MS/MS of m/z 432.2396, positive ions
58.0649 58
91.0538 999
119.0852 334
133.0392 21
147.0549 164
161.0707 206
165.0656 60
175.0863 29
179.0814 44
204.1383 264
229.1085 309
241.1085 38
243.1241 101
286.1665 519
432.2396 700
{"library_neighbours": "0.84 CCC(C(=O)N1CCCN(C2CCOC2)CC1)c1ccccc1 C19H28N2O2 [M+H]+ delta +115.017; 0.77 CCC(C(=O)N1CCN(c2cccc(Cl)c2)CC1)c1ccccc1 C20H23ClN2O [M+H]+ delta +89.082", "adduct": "[M+H]+", "neutral_mass": "431.2321", "candidate_formulas": "C25H29N5O2 (+0.5 ppm), C20H32F3N5S (-1.7 ppm), C17H33N7O4S (+2.0 ppm); 44 CHNOPSFCl formulas within 5 ppm", "formula": "C25H29N5O2", "fragments": "286.1665 C15H20N5O+; 243.1241 C13H15N4O+; 241.1085 C13H13N4O+; 229.1085 C12H13N4O+; 204.1383 C13H18NO+; 119.0852 C9H11+; 91.0538 C7H7+; 58.0649 C3H8N+", "rdbe": "14", "name": "1-{4-[3-(3-CYCLOPROPYL-1,2,4-OXADIAZOL-5-YL)PYRIDIN-2-YL]-1,4-DIAZEPAN-1-YL}-2-PHENYLBUTAN-1-ONE", "smiles": "C1(c2noc(-c3cccnc3N3CCCN(C(=O)C(CC)c4ccccc4)CC3)n2)CC1", "instrument": "Orbitrap ID-X", "collision_energy": "merged NCE 20/30/60"}
